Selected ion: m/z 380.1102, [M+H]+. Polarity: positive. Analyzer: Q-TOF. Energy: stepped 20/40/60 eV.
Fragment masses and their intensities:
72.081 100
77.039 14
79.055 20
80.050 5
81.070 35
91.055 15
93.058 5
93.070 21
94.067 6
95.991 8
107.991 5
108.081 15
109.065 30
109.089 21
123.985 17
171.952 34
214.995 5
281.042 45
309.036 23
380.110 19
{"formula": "C17H21N3O3S2", "smiles": "CN(C(=O)C1CC12CCN(S(=O)(=O)c1ccc(C#N)s1)CC2)C1CC1"}
